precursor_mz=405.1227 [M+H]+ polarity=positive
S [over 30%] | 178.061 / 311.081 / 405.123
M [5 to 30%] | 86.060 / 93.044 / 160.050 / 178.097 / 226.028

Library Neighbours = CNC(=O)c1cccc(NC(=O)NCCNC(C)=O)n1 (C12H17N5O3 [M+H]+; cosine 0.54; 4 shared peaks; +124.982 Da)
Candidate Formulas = C18H20N4O5S (0.0 ppm), C17H26FN2O2PS2 (-0.8 ppm), C18H17F5N2O3 (-1.3 ppm), C11H20N10O3S2 (-1.7 ppm), C18H18ClFN6O2 (-2.4 ppm); 93 CHNOPSFCl formulas within 5 ppm
Formula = C18H20N4O5S
Fragments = 311.081 C12H15N4O4S+; 226.028 C8H8N3O3S+; 178.061 C8H8N3O2+; 160.050 C8H6N3O+; 86.060 C4H8NO+
Groups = sulfonamide; benzene ring; pyridine; morpholine
Smiles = O=c1n(CCOc2ccccc2)nc2ccc(S(=O)(=O)N3CCOCC3)cn12
Instrument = Orbitrap ID-X, MSn scans merged into one pseudo-MS2
Collision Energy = NCE 20/30/40/60 merged
